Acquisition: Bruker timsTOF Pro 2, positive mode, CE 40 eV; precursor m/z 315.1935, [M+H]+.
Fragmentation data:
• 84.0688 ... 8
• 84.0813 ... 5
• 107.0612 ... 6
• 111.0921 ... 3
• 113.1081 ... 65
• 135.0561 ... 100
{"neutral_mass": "314.1855", "precursor_ion": "C16H23N6O+", "fragments": "135.0561 C7H7N2O+; 113.1081 C6H13N2+; 111.0921 C6H11N2+; 107.0612 C6H7N2+; 84.0813 C5H10N+; 84.0688 C4H8N2+", "formula": "C16H22N6O", "rdbe": "9", "groups": "tertiary amine; urea; pyridine; piperazine; imidazole", "smiles": "CCN1CCN(C(=O)Nc2cnccc2C)CC1c1ncc[nH]1"}
